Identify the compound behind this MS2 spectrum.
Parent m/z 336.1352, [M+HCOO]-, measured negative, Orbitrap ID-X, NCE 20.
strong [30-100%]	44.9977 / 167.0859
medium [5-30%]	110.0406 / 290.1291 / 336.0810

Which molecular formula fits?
C18H17N3O
Top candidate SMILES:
Cn1cc(NC(=O)C(c2ccccc2)c2ccccc2)cn1
